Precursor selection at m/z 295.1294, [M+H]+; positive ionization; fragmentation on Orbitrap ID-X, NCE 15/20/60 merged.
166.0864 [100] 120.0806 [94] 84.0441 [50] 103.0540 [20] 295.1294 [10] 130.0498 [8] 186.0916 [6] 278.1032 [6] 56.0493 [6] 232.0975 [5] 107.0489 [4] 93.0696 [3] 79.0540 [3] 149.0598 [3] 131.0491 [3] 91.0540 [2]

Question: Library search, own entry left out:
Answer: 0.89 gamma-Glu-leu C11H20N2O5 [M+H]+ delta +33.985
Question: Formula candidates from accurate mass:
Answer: C14H18N2O5 (+1.9 ppm), C12H20F2N2O2S (+2.6 ppm), C12H23FN2OS2 (-5.0 ppm); 18 CHNOPSFCl formulas within 5 ppm
Question: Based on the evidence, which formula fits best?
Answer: C14H18N2O5
Question: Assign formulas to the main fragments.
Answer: 278.1032 C14H16NO5+; 186.0916 C12H12NO+; 166.0864 C9H12NO2+; 130.0498 C5H8NO3+; 120.0806 C8H10N+; 103.0540 C8H7+; 84.0441 C4H6NO+; 56.0493 C3H6N+
Question: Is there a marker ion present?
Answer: 120.0806 = phenylalanine immonium
Question: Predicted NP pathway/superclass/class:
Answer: Amino acids and Peptides; Small peptides; Dipeptides
Question: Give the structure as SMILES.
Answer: NC(CCC(=O)NC(Cc1ccccc1)C(=O)O)C(=O)O
Question: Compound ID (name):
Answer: H-gamma-glu-phe-oh
Question: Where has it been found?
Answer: Allium sativum, Allium cepa
